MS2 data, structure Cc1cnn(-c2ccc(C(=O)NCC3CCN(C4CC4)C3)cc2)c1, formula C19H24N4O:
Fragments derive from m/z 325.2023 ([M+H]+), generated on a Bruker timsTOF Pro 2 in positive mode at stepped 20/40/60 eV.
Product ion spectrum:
<peak_mz>325.203 185.072 157.076 156.069 142.053 130.066 128.061 103.055</peak_mz>
<rel_int>87 100 18 5 9 10 4 4</rel_int>
<label>"C19H25N4O+" "C11H9N2O+" "C10H9N2+" "C10H8N2+" "C9H6N2+" "C9H8N+" "" ""</label>
